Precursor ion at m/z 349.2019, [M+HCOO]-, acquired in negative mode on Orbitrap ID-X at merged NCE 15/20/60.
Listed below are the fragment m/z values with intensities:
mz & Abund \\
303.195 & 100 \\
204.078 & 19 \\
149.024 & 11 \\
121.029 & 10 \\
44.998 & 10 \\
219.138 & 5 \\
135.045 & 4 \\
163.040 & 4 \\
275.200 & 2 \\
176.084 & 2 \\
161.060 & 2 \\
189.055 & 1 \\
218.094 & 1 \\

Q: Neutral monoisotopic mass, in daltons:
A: 304.2038
Q: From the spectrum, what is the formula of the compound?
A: C19H28O3
Q: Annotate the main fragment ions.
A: 303.195 C19H27O3-, 219.138 C14H19O2-, 204.078 C12H12O3-, 163.040 C9H7O3-, 149.024 C8H5O3-, 135.045 C8H7O2-, 121.029 C7H5O2-
Q: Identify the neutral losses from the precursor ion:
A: CH2O2 (formic acid from the adduct) to 303.195
Q: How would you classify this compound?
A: Prenol lipids / Quinone and hydroquinone lipids
Q: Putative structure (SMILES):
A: C(CCC)CCCc1c(O)cc(CC=C(C)C)c(O)c1C=O
Q: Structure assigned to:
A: Flavoglaucin
Q: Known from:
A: Aspergillus glaucus, Aspergillus ruber, Aspergillus chevalieri, among others
